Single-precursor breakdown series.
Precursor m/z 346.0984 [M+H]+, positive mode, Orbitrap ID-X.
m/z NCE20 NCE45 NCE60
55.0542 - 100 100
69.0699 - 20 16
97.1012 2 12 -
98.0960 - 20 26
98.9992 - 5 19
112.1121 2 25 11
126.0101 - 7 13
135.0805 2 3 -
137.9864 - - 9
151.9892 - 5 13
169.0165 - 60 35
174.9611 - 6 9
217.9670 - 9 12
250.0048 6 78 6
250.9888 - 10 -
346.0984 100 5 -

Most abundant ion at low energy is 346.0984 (C14H21ClN3O3S+); at high energy it is 55.0542 (C4H7+).
1. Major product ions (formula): 250.0048 C7H9ClN3O3S+; 217.9670 C7H5ClNO3S+; 169.0165 C7H6ClN2O+; 151.9892 C7H3ClNO+; 126.0101 C6H5ClN+; 112.1121 C7H14N+; 98.0960 C6H12N+; 97.1012 C7H13+
2. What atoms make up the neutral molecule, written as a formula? C14H20ClN3O3S
3. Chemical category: Benzenoids > Benzene and substituted derivatives > Benzenesulfonamides
4. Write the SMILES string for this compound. CC1CCCC(C)N1NC(=O)c1ccc(Cl)c(S(N)(=O)=O)c1
5. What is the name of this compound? clopamide
